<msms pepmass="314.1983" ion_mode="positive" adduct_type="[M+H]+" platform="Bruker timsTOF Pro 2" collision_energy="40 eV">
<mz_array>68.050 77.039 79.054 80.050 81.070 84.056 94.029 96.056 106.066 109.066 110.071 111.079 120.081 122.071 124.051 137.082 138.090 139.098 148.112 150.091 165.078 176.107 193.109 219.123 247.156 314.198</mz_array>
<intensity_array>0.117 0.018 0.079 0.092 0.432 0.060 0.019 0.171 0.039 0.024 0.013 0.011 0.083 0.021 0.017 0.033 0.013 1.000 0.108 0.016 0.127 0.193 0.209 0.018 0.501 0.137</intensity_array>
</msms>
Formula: C17H23N5O
Fragments: 247.156 C13H19N4O+; 193.109 C9H13N4O+; 176.107 C11H14NO+; 165.078 C7H9N4O+; 139.098 C6H11N4+; 96.056 C4H6N3+; 81.070 C6H9+; 68.050 C4H6N+
Rdbe: 9
Groups: amide
Smiles: Cc1nnc2n1CCN(C(=O)C1CCC(n3cccc3)CC1)C2
